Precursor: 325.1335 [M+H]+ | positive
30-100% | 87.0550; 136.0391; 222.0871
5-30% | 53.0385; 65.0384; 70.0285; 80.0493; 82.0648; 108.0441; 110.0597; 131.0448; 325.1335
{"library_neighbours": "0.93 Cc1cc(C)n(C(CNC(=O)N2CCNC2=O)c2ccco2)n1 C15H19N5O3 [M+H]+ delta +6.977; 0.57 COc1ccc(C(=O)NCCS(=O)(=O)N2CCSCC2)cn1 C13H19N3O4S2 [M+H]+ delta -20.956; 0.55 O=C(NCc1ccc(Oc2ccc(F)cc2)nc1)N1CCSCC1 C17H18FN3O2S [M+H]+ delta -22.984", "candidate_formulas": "C16H21ClF4 (-1.8 ppm), C14H20N4O3S (+1.9 ppm), C9H15F3N8O2 (-2.4 ppm), C11H19ClF2N6O (-4.5 ppm), C12H22F5O2P (-4.7 ppm); 24 CHNOPSFCl formulas within 5 ppm", "formula": "C14H20N4O3S", "smiles": "O=C1NCCN1C(=O)NCC(c1ccco1)N1CCSCC1", "instrument": "Orbitrap ID-X, MSn scans merged into one pseudo-MS2", "collision_energy": "merged NCE 15/20/30/40/60"}
